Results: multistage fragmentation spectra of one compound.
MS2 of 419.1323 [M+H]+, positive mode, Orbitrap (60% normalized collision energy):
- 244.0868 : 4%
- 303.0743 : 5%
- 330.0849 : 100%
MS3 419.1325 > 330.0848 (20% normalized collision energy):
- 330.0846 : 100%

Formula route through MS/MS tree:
C20H18F3N4O3+ -(C3H7NO2)-> C17H11F3N3O+
Formula: C20H17F3N4O3
Class: Diazines / Pyrimidines and pyrimidine derivatives
Name: GNF-5
Smiles: O=C(NCCO)c1cccc(-c2cc(Nc3ccc(OC(F)(F)F)cc3)ncn2)c1
